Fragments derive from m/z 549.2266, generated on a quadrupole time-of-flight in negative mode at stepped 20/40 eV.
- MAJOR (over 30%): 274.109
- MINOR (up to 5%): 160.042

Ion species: [2M-H]-
Calc. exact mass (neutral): 275.1158
Composition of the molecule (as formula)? C15H17NO4
Structural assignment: CCC(C)(CC(=O)O)NC(=O)c1coc2ccccc12
